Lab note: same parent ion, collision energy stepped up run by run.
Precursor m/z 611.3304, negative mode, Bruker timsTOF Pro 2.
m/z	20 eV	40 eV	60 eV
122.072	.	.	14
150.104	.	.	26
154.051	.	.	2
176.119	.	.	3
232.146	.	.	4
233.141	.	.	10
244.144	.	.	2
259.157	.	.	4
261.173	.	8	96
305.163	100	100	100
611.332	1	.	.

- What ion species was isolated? [2M-H]-
- For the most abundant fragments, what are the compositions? 305.163 C15H21N4O3-, 261.173 C14H21N4O-, 150.104 C8H12N3-, 122.072 C6H8N3-
- Formula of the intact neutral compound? C15H22N4O3
- Which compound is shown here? 5-[(5-cyclopropyl-1-ethyl-1H-pyrazol-3-yl)carbamoyl]piperidine-2-carboxylic acid
- Predicted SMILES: C(=O)(O)C1CCC(C(=O)Nc2cc(C3CC3)n(CC)n2)CN1
